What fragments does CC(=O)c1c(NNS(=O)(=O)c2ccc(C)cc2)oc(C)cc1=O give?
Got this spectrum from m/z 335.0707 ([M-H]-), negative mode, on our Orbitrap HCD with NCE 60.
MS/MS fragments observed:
155.0175: 100 "C7H7O2S-"
63.9622: 62 "O2S-"
81.0345: 32 "C5H5O-"
91.0552: 27 "C7H7-"
107.0503: 24 "C7H7O-"
96.0325: 15
83.0137: 14
123.0453: 5 "C7H7O2-"
65.0395: 5 "C5H5-"
137.0359: 5 "C6H5N2O2-"
67.0188: 4
95.0251: 3
109.0296: 3 "C6H5O2-"
41.0030: 3 "C2HO-"
79.0552: 2 "C6H7-"
65.0031: 2
